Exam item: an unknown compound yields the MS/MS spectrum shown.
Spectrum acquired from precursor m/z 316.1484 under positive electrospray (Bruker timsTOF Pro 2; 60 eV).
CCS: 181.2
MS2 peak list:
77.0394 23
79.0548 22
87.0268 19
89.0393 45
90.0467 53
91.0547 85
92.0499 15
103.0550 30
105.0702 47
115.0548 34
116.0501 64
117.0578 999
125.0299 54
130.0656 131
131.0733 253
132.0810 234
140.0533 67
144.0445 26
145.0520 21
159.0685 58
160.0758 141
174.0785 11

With [M+H]+ as the ion type, we get M = 316.1484 - 1.0073 = 315.1411.
For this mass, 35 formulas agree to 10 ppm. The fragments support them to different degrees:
C14H22FN3O2S -1.8 ppm, 99%
C17H21N3OS +1.9 ppm, 100%
C15H26NO2PS -3.4 ppm, 98%
Most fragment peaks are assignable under C17H21N3OS, so it is kept (+1.9 ppm, RDBE 9).
Annotated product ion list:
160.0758 C10H10NO+, loss of C7H12N2S
159.0685 C10H9NO+, loss of C7H13N2S
140.0533 C7H10NS+, loss of C10H12N2O
132.0810 C9H10N+, loss of C8H12N2OS
131.0733 C9H9N+, loss of C8H13N2OS
130.0656 C9H8N+, loss of C8H14N2OS
125.0299 C6H7NS+, loss of C11H15N2O
117.0578 C8H7N+, loss of C9H15N2OS
116.0501 C8H6N+, loss of C9H16N2OS
Bond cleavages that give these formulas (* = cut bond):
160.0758 *C(=O)c1ccc(C)nc1C1CC1
159.0685 *C(=O)c1ccc(C)nc1C1CC1
140.0533 *CCc1ncc(CC)s1
132.0810 *c1ccc(C)nc1C1CC1
Spectrum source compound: CCc1cnc(CCNC(=O)c2ccc(C)nc2C2CC2)s1, C17H21N3OS.
